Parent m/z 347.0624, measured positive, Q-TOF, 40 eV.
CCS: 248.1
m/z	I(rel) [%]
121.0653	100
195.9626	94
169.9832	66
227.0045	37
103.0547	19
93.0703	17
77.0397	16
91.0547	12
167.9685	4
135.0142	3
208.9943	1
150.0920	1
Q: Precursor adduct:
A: [M+H]+
Q: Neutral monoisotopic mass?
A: 346.0543
Q: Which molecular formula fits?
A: C17H15ClN2O2S
Q: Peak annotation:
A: 227.0045 C9H8ClN2OS+, 195.9626 C8H3ClNOS+, 169.9832 C7H5ClNS+, 121.0653 C8H9O+, 103.0547 C8H7+, 93.0703 C7H9+, 91.0547 C7H7+, 77.0397 C6H5+
Q: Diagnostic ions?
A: 91.0547 = benzyl/tropylium; 77.0397 = phenyl
Q: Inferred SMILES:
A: CN(C(=O)c1sc2ncccc2c1Cl)C(C)c1cccc(O)c1
